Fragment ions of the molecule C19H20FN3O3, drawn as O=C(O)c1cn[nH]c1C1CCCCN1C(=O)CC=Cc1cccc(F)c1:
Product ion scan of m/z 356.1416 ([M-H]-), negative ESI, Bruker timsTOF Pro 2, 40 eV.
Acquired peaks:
67.030 [8] "C3H3N2-"
135.062 [4] "C9H8F-"
148.088 [3] "C8H10N3-"
150.103 [100] "C8H12N3-"
161.041 [6] "C10H6FO-"
194.093 [90] "C9H12N3O2-"
Ion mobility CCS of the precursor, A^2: 186.5
